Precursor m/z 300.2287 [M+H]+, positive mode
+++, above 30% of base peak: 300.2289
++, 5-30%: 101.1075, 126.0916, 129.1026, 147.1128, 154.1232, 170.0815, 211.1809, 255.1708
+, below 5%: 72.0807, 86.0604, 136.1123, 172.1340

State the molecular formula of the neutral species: C15H29N3O3. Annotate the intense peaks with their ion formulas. 255.1708 C13H23N2O3+, 211.1809 C12H23N2O+, 170.0815 C8H12NO3+, 154.1232 C9H16NO+, 147.1128 C6H15N2O2+, 129.1026 C6H13N2O+, 126.0916 C7H12NO+, 101.1075 C5H13N2+. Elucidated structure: CC(C)CN1CCC(C(=O)N(CCN(C)C)CC(=O)O)C1. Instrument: Bruker timsTOF Pro 2. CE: 20 eV. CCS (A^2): 171.8.
